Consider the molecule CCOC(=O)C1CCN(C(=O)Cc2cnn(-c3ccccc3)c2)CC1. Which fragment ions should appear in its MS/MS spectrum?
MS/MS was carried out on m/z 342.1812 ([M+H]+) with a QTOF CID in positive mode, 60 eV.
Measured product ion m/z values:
strong (>30%): 157.0768 130.0667 128.0503
medium (5-30%): 77.0397 117.0587 84.0820 103.0554 104.0515 142.0535 112.0766 156.0690 140.0508
CCS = 192.0
